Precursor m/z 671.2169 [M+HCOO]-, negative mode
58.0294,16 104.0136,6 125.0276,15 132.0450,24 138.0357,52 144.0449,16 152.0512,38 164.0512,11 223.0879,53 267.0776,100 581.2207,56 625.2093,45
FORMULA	C31H32F2N4O8
PRECURSOR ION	C32H33F2N4O10-
FRAGMENTS	625.2093 C31H31F2N4O8-, 581.2207 C30H31F2N4O6-, 267.0776 C15H11N2O3-, 223.0879 C14H11N2O-, 138.0357 C7H5FNO-
SMILES	CC(=O)NCC1CN(c2ccc(OCC3(O)CCN(c4cc5c(cc4F)c(=O)c(C(=O)O)cn5C4CC4)CC3)c(F)c2)C(=O)O1
INSTRUMENT	Orbitrap ID-X
COLLISION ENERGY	merged NCE 15/20/60
